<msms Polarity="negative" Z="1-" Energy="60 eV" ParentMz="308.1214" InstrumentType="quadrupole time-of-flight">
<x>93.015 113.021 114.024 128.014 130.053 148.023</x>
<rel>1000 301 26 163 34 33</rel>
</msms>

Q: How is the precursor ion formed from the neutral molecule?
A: [M-H]-
Q: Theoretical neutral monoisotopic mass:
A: 309.1289
Q: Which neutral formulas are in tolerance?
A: C15H17F2N3O2 (-0.7 ppm), C10H18ClF2N7 (+2.1 ppm), C14H25Cl2NO2 (+7.9 ppm), C13H19N5O2S (+8.8 ppm); 32 CHNOPSFCl formulas within 10 ppm
Q: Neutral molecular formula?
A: C15H17F2N3O2
Q: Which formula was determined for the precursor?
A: C15H16F2N3O2-
Q: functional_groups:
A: lactam, urea, benzene ring, aryl fluoride
Q: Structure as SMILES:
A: O=C1CN(C(=O)NCc2cc(F)ccc2F)CN1CC1CC1
